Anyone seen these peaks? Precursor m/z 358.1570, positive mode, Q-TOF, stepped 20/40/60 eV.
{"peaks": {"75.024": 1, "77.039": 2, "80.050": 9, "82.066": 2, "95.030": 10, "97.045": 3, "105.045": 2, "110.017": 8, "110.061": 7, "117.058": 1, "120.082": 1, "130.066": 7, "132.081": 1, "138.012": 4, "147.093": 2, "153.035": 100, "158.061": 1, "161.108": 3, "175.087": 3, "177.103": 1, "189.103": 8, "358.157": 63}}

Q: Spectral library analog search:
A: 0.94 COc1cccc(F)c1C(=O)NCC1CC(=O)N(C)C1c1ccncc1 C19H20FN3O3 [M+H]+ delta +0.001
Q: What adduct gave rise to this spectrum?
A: [M+H]+
Q: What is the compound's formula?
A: C19H20FN3O3
Q: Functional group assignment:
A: amide; lactam; methoxy; benzene ring; pyridine; aryl fluoride
Q: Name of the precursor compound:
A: 5-fluoro-2-methoxy-N-{[(2R,3S)-1-methyl-5-oxo-2-(pyridin-4-yl)pyrrolidin-3-yl]methyl}benzamide
Q: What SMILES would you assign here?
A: COc1ccc(F)cc1C(=O)NCC1CC(=O)N(C)C1c1ccncc1
